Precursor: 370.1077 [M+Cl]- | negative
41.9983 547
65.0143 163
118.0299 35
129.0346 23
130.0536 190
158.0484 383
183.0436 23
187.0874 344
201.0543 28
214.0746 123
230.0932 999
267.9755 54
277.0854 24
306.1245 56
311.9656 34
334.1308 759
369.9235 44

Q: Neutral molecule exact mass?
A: 335.1382
Q: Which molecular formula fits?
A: C18H17N5O2
Q: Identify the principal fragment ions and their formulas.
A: 334.1308 C18H16N5O2-, 230.0932 C12H12N3O2-, 41.9983 CNO-
Q: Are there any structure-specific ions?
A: 41.9983 = cyanate
Q: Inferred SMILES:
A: CCOc1cccc(-c2cc(C(=O)NN=Cc3cccnc3)[nH]n2)c1
Q: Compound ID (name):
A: 3-(3-ethoxyphenyl)-N'-(3-pyridinylmethylene)-1H-pyrazole-5-carbohydrazide
Q: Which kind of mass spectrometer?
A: Orbitrap ID-X, MSn scans merged into one pseudo-MS2
Q: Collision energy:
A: stepped or merged NCE 15/20/40/60
